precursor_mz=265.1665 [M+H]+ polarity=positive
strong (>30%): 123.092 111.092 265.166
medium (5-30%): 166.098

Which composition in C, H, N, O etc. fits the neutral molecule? C13H20N4O2. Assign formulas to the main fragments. 166.098 C8H12N3O+; 123.092 C7H11N2+; 111.092 C6H11N2+. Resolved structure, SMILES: Cc1nn(C)c(C)c1CNC(=O)NC1C2COCC21. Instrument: Bruker timsTOF Pro 2. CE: 20 eV. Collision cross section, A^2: 166.5.
